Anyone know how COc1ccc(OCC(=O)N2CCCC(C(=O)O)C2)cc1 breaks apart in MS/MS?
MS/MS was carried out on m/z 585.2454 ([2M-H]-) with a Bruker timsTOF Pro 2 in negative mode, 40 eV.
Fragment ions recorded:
TALL (>30%): 292.1196 [C15H18NO5-]
MEDIUM (5-30%): 180.0669 [C9H10NO3-]
SHORT (<5%): 128.0705 [C6H10NO2-] / 190.1226 [C12H16NO-]
